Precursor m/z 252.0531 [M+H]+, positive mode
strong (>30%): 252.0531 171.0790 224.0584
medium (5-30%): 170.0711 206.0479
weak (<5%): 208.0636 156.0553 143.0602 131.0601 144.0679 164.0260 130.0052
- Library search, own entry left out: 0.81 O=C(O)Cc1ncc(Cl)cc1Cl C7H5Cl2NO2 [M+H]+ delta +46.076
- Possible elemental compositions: C8H14Cl2F3N (+1.1 ppm), C11H10ClN3O2 (-1.3 ppm), C6H11Cl2N7 (+2.1 ppm); 10 CHNOPSFCl formulas within 5 ppm
- Molecular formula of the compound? C11H10ClN3O2
- Annotated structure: Cc1cc(C)n(-c2ccc(Cl)c(C(=O)O)n2)n1
- MS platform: Orbitrap ID-X
- Collision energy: NCE 15/20/30/60 merged
